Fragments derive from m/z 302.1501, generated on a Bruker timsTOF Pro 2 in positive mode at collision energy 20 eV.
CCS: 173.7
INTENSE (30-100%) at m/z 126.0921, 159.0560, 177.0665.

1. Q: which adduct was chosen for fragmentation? [M+H]+
2. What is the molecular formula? C16H19N3O3
3. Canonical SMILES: Cn1cnc2cc(C(=O)OCCN3CCCCC3=O)ccc21
